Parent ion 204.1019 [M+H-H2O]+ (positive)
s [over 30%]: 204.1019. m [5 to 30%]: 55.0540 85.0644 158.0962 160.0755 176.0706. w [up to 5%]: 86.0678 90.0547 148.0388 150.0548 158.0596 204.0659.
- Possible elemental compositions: C12H15NO3 (0.0 ppm), C10H17F2NS (+1.0 ppm), C7H16ClN5O (+3.8 ppm); 4 CHNOPSFCl formulas within 5 ppm
- Give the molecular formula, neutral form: C12H15NO3
- Ion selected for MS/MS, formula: C12H14NO2+
- Deduced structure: O=C(O)c1ccc(N2CCC(O)CC2)cc1
- Instrument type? Orbitrap ID-X
- Energy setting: NCE 20%
